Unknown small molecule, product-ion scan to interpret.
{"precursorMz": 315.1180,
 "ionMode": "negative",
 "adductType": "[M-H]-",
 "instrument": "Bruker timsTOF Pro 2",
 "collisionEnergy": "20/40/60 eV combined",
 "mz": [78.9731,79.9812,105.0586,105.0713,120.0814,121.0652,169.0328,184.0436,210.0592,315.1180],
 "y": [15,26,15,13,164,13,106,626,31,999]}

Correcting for [M-H]-, the parent compound comes out at 315.1180 + 1.0073 = 316.1253 Da.
53 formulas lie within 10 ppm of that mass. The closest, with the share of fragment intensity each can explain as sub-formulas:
C14H21FN2O3S -1.3 ppm, 100%
C8H22FN6O2PS +2.0 ppm, 98%
C17H20N2O2S +2.3 ppm, 100%
Tie-break: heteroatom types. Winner C17H20N2O2S (+2.3 ppm, RDBE 9); runner-up C14H21FN2O3S needs more element kinds.
Explained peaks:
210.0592 C10H12NO2S-, loss of C7H7N
184.0436 C8H10NO2S-, loss of C9H9N
169.0328 C8H9O2S-, loss of C9H10N2
120.0814 C8H10N-, loss of C9H9NO2S
Assign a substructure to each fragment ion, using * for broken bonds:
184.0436 *NS(=O)(=O)c1cccc(CC)c1
169.0328 *S(=O)(=O)c1cccc(CC)c1
120.0814 *CCc1ncccc1C*
Hence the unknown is CCc1cccc(S(=O)(=O)NC2CCc3ncccc3C2)c1, corresponding to C17H20N2O2S.
